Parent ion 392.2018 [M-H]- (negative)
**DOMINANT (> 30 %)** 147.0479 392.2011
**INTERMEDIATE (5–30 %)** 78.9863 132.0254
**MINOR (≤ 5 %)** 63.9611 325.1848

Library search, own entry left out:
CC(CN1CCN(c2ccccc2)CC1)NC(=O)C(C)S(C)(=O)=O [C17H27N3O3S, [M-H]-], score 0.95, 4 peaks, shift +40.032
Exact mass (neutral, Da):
393.2086
What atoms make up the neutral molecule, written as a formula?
C20H31N3O3S
Top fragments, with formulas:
147.0479 C6H11O2S-; 78.9863 CH3O2S-; 63.9611 O2S-
Molecular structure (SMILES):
CC(CNC(=O)CC1(CS(C)(=O)=O)CC1)N1CCN(c2ccccc2)CC1
Instrument:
Bruker timsTOF Pro 2
Energy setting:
stepped 20/40/60 eV
Collision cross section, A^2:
202.2
